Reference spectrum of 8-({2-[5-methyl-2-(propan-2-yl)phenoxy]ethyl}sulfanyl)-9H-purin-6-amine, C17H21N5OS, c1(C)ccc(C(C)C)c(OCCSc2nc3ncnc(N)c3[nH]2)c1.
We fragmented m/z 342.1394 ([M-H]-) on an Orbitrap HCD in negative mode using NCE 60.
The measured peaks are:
149.096 (100.0);
166.018 (24.7);
192.034 (7.8);
134.046 (4.3)
